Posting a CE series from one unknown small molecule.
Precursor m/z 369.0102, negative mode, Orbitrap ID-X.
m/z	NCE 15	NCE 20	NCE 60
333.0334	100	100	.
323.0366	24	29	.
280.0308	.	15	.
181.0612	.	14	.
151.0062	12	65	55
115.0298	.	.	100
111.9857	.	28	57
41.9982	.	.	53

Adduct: [M+Cl]-
Fragments: 333.0334 C13H10ClN6OS-, 41.9982 CNO-
Formula: C13H11ClN6OS
Smiles: c1(C(=O)NCc2cnc(C)s2)ccc(-n2cnnn2)cc1Cl
